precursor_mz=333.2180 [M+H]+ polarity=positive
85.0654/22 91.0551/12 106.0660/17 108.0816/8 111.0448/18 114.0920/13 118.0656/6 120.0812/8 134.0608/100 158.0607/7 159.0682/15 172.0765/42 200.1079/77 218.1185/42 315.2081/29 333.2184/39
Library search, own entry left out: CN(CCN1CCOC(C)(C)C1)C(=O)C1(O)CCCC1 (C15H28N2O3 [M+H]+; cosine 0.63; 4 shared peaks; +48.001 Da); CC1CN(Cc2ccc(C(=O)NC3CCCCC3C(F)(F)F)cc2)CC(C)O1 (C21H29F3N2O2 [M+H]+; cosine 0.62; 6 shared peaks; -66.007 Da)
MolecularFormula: C19H28N2O3
Annotate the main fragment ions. 315.2081 C19H27N2O2+, 218.1185 C13H16NO2+, 200.1079 C13H14NO+, 172.0765 C11H10NO+, 134.0608 C8H8NO+, 111.0448 C6H7O2+, 106.0660 C7H8N+, 85.0654 C5H9O+
Determine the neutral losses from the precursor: H2O (water) to 315.2081
Telltale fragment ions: 91.0551 = benzyl/tropylium
Which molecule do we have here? N-(3-{[4-(hydroxymethyl)piperidin-1-yl]methyl}phenyl)oxane-3-carboxamide
Enter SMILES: O=C(Nc1cccc(CN2CCC(CO)CC2)c1)C1CCCOC1
Which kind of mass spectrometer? Bruker timsTOF Pro 2
Energy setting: 40 eV
CCS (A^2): 180.7
